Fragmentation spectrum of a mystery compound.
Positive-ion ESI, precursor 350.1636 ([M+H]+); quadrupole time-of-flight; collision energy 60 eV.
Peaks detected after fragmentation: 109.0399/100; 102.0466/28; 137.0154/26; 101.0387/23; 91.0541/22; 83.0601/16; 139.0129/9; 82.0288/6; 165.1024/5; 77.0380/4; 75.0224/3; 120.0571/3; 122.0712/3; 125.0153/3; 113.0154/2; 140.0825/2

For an [M+H]+ ion, the uncharged species has mass 350.1636 - 1.0073 = 349.1563 Da.
My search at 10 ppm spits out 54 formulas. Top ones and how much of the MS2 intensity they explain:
C18H24ClN3O2 +1.8 ppm, 100%
C17H24N3O3P +2.3 ppm, 100%
C16H23N5O2S -2.6 ppm, 100%
C16H20FN5O3 +3.7 ppm, 100%
The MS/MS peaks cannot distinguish C18H24ClN3O2 from C17H24N3O3P. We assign C18H24ClN3O2 (+1.8 ppm error, RDBE 8).
With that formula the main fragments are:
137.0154 C8H6Cl+, loss of C10H19N3O2
109.0399 C5H5N2O+, loss of C13H20ClNO
102.0466 C8H6+, loss of C10H19ClN3O2
101.0387 C8H5+, loss of C10H20ClN3O2
91.0541 C7H7+, loss of C11H18ClN3O2; benzyl/tropylium
Substructure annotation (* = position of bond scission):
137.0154 *CC(*)c1ccc(Cl)cc1
109.0399 *C(=O)c1cnn(*)c1C
Answer: C18H24ClN3O2, Cc1c(C(=O)N(C)C(CO)c2ccc(Cl)cc2)cnn1CC(C)C
